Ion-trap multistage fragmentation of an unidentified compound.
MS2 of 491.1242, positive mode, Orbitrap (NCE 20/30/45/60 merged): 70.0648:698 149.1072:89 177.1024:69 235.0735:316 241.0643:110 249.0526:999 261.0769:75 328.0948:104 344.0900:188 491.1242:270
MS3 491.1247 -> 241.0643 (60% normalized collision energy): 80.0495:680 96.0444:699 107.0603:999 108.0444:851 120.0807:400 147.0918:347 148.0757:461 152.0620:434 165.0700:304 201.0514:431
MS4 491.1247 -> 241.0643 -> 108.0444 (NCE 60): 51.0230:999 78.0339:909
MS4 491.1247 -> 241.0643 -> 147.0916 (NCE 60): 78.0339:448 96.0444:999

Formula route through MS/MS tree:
C24H22F3N2O4S+ -(C14H9F3O)-> C10H13N2O3S+ -(C4H7NO2S)-> C6H6NO+
Ion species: [M+H]+. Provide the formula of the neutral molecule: C24H21F3N2O4S. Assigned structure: C1CCCN1S(=O)(=O)c1ccc(=O)n(CC(=O)c2ccc(-c3cccc(C(F)(F)F)c3)cc2)c1. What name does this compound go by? TBOPP.
